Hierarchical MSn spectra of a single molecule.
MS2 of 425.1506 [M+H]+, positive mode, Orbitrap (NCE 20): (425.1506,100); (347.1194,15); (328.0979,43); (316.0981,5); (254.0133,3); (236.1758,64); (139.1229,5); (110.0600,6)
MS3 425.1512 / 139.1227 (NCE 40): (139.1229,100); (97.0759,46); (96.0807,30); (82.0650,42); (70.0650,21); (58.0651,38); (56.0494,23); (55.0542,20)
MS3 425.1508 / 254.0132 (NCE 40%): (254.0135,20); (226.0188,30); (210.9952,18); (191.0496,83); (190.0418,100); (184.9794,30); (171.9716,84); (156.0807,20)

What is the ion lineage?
C20H27Cl2N4O2+, minus C12H12Cl2N2O2 gives C8H15N2+
C20H27Cl2N4O2+, minus C8H17N3O gives C12H10Cl2NO+
What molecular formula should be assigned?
C20H26Cl2N4O2
Structure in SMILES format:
Cc1nc(CN2CCCN(C(C)C(=O)Nc3cccc(Cl)c3Cl)CC2)oc1C
